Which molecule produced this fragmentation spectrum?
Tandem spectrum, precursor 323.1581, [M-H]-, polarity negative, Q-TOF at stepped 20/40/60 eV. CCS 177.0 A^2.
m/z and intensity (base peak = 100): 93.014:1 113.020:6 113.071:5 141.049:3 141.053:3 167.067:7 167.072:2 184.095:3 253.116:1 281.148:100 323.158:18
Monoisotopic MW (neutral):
324.1649
Best-matching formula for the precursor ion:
C17H21F2N2O2-
Exercise: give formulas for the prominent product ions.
281.148 C15H19F2N2O-; 167.067 C10H9F2-; 113.020 C6H3F2-
What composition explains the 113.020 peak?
C6H3F2-
Neutral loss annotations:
C2H2O (ketene) to 281.148
Anyone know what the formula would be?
C17H22F2N2O2
Rings/DBs:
7
Detected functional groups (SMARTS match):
amide, benzene ring, pyrrolidine, aryl fluoride
Predicted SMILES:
c1(F)cc(CCC(C)NC(=O)C2CCCN2C(C)=O)ccc1F
